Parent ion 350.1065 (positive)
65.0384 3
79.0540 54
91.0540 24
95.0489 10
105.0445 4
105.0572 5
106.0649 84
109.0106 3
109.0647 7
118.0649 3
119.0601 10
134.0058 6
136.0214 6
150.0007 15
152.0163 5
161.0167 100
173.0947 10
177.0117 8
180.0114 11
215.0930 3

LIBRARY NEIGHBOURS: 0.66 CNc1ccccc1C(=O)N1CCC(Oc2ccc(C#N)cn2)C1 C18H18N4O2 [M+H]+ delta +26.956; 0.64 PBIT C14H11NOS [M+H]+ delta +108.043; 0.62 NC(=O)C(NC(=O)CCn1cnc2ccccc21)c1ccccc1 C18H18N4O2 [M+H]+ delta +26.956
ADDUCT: [M+H]+
NEUTRAL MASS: 349.0997
CANDIDATE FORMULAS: C17H17ClFN3O2 (-0.3 ppm), C18H15N5OS (-1.5 ppm), C12H18Cl2FN7 (+2.1 ppm), C14H18ClF2N3O3 (-3.6 ppm), C18H12FN5O2 (+4.9 ppm); 41 CHNOPSFCl formulas within 5 ppm
FORMULA: C18H15N5OS
PRECURSOR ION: C18H16N5OS+
FRAGMENTS: 106.0649 C7H8N+, 91.0540 C7H7+, 79.0540 C6H7+
SMILES: CC(=O)c1nnc(-c2nc3ccccc3s2)n1Nc1ccc(C)cc1
INSTRUMENT: Orbitrap ID-X
COLLISION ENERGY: NCE 60
